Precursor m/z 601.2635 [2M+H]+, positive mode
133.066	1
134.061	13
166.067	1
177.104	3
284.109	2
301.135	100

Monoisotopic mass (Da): 300.1274
Write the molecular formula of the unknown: C17H17FN2O2
What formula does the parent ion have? C34H35F2N4O4+
Rings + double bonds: 10
What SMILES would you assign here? NC(=O)c1cccc(CN2CCOc3cccc(F)c3C2)c1
Instrument: Bruker timsTOF Pro 2
Collision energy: stepped 20/40/60 eV
Collision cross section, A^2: 228.1
